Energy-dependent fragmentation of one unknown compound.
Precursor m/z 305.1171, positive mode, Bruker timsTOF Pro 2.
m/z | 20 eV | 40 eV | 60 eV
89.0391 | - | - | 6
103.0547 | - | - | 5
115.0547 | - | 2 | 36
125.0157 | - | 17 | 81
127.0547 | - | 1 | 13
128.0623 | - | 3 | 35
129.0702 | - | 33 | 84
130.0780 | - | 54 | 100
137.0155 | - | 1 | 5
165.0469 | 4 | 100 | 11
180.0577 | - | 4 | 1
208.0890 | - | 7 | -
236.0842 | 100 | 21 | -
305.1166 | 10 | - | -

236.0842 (C13H15ClNO+) rules the low-energy spectrum, and 130.0780 (C10H10+) rules the high-energy one.
Adduct: [M+H]+
Fragments: 236.0842 C13H15ClNO+, 165.0469 C10H10Cl+, 130.0780 C10H10+, 129.0702 C10H9+, 128.0623 C10H8+, 127.0547 C10H7+, 125.0157 C7H6Cl+, 115.0547 C9H7+
Formula: C15H17ClN4O
Smiles: O=C(CCn1ccnn1)N1CCC(c2cccc(Cl)c2)C1
